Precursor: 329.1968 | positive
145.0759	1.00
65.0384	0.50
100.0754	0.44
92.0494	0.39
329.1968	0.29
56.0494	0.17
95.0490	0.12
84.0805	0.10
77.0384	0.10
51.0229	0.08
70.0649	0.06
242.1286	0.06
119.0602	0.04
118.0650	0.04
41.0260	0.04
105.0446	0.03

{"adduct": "[M+H]+", "neutral_mass": "328.1899", "candidate_formulas": "C15H28ClF3N2 (+0.6 ppm), C18H24N4O2 (-1.2 ppm), C13H27F3N4S (-4.0 ppm); 17 CHNOPSFCl formulas within 5 ppm", "formula": "C18H24N4O2", "diagnostic_ions": "100.0754 = methylene-morpholinium, 77.0384 = phenyl, 70.0649 = pyrrolinium (proline/pyrrolidine immonium)", "smiles": "O=C(Cn1c(CN2CCOCC2)nc2ccccc21)N1CCCC1", "instrument": "Orbitrap ID-X, MSn scans merged into one pseudo-MS2", "collision_energy": "merged NCE 20/40/45/60"}
